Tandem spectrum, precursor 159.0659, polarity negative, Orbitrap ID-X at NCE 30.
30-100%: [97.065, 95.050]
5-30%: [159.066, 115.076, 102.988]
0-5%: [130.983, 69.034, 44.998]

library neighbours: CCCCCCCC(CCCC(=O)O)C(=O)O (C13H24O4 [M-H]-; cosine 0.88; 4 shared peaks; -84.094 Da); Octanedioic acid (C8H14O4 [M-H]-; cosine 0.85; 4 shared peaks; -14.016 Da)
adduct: [M-H]-
formula: C7H12O4
precursor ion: C7H11O4-
fragments: 115.076 C6H11O2-; 97.065 C6H9O-; 95.050 C6H7O-; 44.998 CHO2-
class: Fatty Acyls / Fatty acids and conjugates
np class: Fatty acids > Fatty Acids and Conjugates
groups: carboxylic acid
smiles: O=C(O)CCCCCC(=O)O
name: pimelic acid
reported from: Caenorhabditis elegans
